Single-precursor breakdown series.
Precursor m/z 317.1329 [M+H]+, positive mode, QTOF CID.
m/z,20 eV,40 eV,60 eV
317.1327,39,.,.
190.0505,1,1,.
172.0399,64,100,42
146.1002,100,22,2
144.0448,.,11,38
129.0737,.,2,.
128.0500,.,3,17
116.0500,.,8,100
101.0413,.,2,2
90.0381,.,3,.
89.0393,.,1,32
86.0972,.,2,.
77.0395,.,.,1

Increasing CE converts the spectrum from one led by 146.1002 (C7H16NS+) to one led by 116.0500 (C8H6N+).
Fragments: 172.0399 C10H6NO2+, 146.1002 C7H16NS+, 144.0448 C9H6NO+, 128.0500 C9H6N+, 116.0500 C8H6N+
Formula: C17H20N2O2S
Smiles: O=C(c1c[nH]c2ccccc2c1=O)N1CCSC(C(C)C)C1
